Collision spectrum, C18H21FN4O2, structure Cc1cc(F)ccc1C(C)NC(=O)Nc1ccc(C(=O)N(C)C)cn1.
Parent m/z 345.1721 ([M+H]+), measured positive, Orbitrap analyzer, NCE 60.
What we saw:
S over 30%: [115.0539,117.0695,137.0757]
M 5 to 30%: [91.0538,121.0392,123.0549,149.0342,192.0765]
